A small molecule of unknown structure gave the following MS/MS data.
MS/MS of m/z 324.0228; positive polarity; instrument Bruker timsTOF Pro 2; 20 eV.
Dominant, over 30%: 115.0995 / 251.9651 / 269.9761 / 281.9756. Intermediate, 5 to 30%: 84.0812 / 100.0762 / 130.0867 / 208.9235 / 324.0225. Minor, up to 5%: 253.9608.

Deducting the [M+H]+ adduct from the precursor gives 324.0228 - 1.0073 = 323.0155 Da.
Searched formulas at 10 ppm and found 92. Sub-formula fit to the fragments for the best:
C12H15Cl2NO3S +1.7 ppm, 99%
C11H15ClNO4PS +2.3 ppm, 99%
C10H11ClFN3O4S +3.8 ppm, 83%
C8H13ClF3N3OS2 +4.5 ppm, 92%
Parsimony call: C12H15Cl2NO3S (+1.7 ppm, RDBE 5) beats C11H15ClNO4PS, which covers the fragments equally but needs more heteroatom kinds.
Fragments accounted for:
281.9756 C9H10Cl2NO3S+, loss of C3H6
269.9761 C8H10Cl2NO3S+, loss of C4H6
251.9651 C8H8Cl2NO2S+, loss of C4H8O
208.9235 C6H3Cl2O2S+, loss of C6H13NO
115.0995 C6H13NO+, loss of C6H3Cl2O2S
Fragments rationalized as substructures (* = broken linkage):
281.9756 *CN(CCO*)S(=O)(=O)c1cc(Cl)cc(Cl)c1
269.9761 *OCCN(*)S(=O)(=O)c1cc(Cl)cc(Cl)c1
208.9235 *S(=O)(=O)c1cc(Cl)cc(Cl)c1
115.0995 *N1CCOC(CC)C1
Match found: C12H15Cl2NO3S / CCC1CN(S(=O)(=O)c2cc(Cl)cc(Cl)c2)CCO1
The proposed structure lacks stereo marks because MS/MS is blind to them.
